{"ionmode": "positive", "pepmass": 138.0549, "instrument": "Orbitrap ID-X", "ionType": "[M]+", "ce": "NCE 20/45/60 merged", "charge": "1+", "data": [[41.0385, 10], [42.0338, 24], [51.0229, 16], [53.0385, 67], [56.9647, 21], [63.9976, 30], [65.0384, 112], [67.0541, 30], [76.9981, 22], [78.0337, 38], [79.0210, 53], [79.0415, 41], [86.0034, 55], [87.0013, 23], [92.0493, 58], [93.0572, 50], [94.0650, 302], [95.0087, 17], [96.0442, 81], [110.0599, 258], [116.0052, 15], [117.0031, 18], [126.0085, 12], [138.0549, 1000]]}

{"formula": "C7H8NO2+", "np_class": "Alkaloids / Nicotinic acid alkaloids", "smiles": "c1(C(=O)O)ccc[n+](C)c1", "name": "Trigonelline"}
